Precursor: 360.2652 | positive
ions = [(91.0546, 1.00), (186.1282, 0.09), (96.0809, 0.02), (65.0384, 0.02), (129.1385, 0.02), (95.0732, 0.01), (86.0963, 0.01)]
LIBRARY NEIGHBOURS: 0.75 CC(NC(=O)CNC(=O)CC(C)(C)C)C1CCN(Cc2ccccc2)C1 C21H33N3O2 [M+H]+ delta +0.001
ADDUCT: [M+H]+
FORMULA: C21H33N3O2
FRAGMENTS: 186.1282 C13H16N+; 91.0546 C7H7+
DIAGNOSTIC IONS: 91.0546 = benzyl/tropylium
SMILES: CCN1CCCN(C(=O)CC2(O)CCCN(Cc3ccccc3)C2)CC1
INSTRUMENT: Bruker timsTOF Pro 2
COLLISION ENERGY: 60 eV
CCS: 187.2
